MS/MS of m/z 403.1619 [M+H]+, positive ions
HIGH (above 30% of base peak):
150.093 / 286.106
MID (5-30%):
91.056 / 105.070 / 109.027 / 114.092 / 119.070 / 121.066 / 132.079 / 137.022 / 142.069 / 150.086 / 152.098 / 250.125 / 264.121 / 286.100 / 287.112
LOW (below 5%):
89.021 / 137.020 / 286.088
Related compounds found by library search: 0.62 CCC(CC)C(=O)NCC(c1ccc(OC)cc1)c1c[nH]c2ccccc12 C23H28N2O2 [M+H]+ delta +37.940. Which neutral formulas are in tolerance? C20H26N4OS2 (-0.4 ppm), C15H27FO11 (+2.2 ppm), C22H21F3N2O2 (-2.2 ppm), C17H24F2N4O3S (+2.3 ppm), C15H26F4N4S2 (+2.8 ppm); 139 CHNOPSFCl formulas within 10 ppm. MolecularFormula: C22H21F3N2O2. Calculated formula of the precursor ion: C22H22F3N2O2+. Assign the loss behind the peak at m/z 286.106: C8H7N. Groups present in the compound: amide, methoxy, benzene ring, indole, trifluoromethyl. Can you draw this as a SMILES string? C(=O)(NCC(c1ccc(OC)cc1)c1c[nH]c2ccccc12)C1CC1C(F)(F)F. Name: (1R,2R)-N-[2-(1H-indol-3-yl)-2-(4-methoxyphenyl)ethyl]-2-(trifluoromethyl)cyclopropane-1-carboxamide. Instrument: Bruker timsTOF Pro 2. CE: 20/40/60 eV combined. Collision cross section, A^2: 285.3.
